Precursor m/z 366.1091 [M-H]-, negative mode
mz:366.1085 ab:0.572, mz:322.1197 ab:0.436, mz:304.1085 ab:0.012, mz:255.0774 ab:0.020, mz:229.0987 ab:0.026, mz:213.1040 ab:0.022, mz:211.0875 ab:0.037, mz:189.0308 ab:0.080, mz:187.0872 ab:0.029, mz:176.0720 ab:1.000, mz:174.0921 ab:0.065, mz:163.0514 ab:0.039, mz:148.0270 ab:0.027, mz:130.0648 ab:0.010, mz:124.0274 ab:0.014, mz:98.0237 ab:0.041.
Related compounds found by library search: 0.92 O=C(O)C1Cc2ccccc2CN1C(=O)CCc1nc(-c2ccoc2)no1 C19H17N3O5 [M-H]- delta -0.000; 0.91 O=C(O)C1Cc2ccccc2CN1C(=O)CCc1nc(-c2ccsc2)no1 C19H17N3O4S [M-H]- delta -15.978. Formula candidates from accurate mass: C15H21F3NO4P (+0.9 ppm), C19H17N3O5 (-1.2 ppm), C13H26N3O3PS2 (+2.9 ppm), C14H20F3N3O3S (-3.7 ppm), C12H25ClF3N3S2 (+9.1 ppm); 105 CHNOPSFCl formulas within 10 ppm. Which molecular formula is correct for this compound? C19H17N3O5. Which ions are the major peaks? 322.1197 C18H16N3O3-; 189.0308 C9H5N2O3-; 176.0720 C10H10NO2-. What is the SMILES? c1ccoc1-c1noc(CCC(=O)N2Cc3ccccc3CC2C(=O)O)n1. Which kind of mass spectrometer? Bruker timsTOF Pro 2. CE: 20 eV. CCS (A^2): 195.0.
